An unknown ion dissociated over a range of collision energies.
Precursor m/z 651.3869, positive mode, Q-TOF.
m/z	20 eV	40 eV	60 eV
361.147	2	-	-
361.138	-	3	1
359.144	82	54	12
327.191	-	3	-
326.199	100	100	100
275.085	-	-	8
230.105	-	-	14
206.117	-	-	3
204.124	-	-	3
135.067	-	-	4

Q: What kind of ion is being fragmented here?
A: [2M+H]+
Q: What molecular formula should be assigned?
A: C18H23N5O
Q: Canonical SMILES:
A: O=C(C(C1CC1)C1CC1)N1CCC(Nc2ccc3nccn3n2)C1
